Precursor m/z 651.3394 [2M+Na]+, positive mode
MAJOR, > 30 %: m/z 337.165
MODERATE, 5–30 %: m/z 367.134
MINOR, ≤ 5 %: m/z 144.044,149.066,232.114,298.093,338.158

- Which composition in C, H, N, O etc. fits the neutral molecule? C17H22N4O2
- Connectivity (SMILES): Cc1ccc(-n2nc(C)c(C(=O)N3CCOCC3C)n2)c(C)c1
- Instrument: Bruker timsTOF Pro 2
- Energy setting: 60 eV
- Collision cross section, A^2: 253.5
